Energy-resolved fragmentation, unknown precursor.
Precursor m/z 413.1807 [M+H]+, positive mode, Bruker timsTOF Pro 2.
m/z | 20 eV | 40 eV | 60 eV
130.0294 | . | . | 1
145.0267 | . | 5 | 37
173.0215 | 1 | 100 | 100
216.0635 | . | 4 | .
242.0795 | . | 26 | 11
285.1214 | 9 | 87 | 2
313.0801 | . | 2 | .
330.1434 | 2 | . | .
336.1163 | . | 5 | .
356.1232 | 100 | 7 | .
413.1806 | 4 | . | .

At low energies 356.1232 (C16H17F3N3O3+) dominates the spectrum; 173.0215 (C8H4F3O+) does so at high energies.
Key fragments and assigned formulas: 356.1232 C16H17F3N3O3+; 285.1214 C14H16F3N2O+; 242.0795 C12H11F3NO+; 173.0215 C8H4F3O+; 145.0267 C7H4F3+. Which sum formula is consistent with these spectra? C19H23F3N4O3. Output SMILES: CC(C(=O)NC(=O)NC1CC1)N1CCN(C(=O)c2ccccc2C(F)(F)F)CC1.
